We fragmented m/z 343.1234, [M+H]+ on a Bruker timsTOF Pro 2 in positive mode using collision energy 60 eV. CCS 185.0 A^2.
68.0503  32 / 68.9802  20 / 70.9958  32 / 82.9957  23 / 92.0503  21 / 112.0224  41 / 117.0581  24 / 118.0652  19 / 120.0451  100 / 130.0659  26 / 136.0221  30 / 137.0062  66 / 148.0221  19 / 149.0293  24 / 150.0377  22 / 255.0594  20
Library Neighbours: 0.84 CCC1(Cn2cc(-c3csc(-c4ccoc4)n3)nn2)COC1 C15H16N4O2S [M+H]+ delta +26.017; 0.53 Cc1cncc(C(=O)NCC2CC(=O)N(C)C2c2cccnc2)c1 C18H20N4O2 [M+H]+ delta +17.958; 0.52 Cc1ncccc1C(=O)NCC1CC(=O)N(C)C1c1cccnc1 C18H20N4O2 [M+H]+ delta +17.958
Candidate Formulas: C17H18N4O2S (+3.1 ppm), C12H18F4N4OS (+7.0 ppm), C17H15FN4O3 (+9.7 ppm); 76 CHNOPSFCl formulas within 10 ppm
Formula: C17H18N4O2S
Smiles: CCC1(Cn2cc(-c3csc(-c4ccccc4O)n3)nn2)COC1
